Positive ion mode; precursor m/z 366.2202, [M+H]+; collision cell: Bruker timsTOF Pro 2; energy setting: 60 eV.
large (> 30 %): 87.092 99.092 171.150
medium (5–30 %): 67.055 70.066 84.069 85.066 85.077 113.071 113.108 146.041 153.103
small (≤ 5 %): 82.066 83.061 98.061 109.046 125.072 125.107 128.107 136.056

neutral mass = 365.2115
formula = C19H28FN3O3
fragments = 171.150 C9H19N2O+, 99.092 C5H11N2+, 87.092 C4H11N2+
groups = methoxy; tertiary amine; urea; benzene ring; piperazine; aryl fluoride
smiles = COC(CNC(=O)N1CCN(C2CCOCC2)CC1)c1ccc(F)cc1
